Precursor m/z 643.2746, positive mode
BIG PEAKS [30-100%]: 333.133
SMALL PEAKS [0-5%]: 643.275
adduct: [2M+Na]+
formula: C17H18N4O2
fragments: 333.133 C17H18N4NaO2+
instrument: Bruker timsTOF Pro 2
collision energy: 20 eV
ccs: 254.1
